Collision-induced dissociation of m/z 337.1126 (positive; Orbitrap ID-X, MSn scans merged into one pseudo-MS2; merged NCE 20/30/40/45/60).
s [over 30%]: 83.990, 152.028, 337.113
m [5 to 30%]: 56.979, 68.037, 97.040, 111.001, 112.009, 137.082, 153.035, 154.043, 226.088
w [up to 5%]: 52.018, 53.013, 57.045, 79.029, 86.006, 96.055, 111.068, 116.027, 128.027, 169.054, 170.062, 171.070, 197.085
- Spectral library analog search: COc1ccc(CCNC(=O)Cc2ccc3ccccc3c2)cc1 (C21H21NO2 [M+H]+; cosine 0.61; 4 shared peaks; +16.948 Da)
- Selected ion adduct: [M+H]+
- What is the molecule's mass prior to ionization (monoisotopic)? 336.1056
- Write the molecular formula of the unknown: C15H17FN4O2S
- Which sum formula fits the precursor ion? C15H18FN4O2S+
- Main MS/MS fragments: 153.035 C8H6FO2+, 152.028 C6H6N3S+, 83.990 C3H2NS+
- Any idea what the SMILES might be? Cc1nnc(N2CC(NC(=O)C(C)Oc3ccccc3F)C2)s1
